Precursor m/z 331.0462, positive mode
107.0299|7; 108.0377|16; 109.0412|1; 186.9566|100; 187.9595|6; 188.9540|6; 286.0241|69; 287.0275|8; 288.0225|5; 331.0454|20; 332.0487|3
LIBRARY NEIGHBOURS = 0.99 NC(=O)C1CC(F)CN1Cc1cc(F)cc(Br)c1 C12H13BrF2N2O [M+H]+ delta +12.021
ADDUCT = [M+H]+
FORMULA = C13H16BrFN2O2
FRAGMENTS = 286.0241 C12H14BrFNO+, 186.9566 C7H5BrF+, 108.0377 C7H5F+, 107.0299 C7H4F+
SMILES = CC1OCCN(Cc2cc(F)ccc2Br)C1C(N)=O
INSTRUMENT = Bruker timsTOF Pro 2
COLLISION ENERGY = 20/40/60 eV combined
CCS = 159.3
